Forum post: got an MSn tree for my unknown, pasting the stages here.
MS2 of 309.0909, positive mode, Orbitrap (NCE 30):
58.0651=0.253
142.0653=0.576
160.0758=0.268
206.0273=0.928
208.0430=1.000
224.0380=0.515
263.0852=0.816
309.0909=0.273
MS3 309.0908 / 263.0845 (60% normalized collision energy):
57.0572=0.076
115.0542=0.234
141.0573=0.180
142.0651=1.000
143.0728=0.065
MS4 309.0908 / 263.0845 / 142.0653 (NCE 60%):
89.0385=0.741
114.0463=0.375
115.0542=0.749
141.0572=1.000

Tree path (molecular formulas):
C14H17N2O4S+, minus CH2O2 gives C13H15N2O2S+, minus C3H7NO2S gives C10H8N+
Which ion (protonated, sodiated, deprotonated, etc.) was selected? [M+H]+. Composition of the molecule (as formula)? C14H16N2O4S. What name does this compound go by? (2S)-2-(N-methyl-6-methylquinoline-8-sulfonamido)propanoic acid. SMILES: Cc1cc(S(=O)(=O)N(C)C(C)C(=O)O)c2ncccc2c1.
